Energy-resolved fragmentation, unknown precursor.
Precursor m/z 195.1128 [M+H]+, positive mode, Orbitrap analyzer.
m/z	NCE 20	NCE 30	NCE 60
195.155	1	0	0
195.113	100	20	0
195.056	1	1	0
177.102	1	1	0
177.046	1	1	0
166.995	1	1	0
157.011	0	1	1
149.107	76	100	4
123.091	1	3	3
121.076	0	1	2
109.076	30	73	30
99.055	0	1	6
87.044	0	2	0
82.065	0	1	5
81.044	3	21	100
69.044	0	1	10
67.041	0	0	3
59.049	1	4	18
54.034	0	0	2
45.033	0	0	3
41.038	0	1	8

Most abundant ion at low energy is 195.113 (C10H15N2O2+); at high energy it is 81.044 (C4H5N2+).
1. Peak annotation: 149.107 C9H13N2+, 109.076 C6H9N2+, 81.044 C4H5N2+, 59.049 C3H7O+
2. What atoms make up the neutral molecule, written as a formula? C10H14N2O2
3. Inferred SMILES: CC(C)(C(=O)O)n1ccc(C2CC2)n1
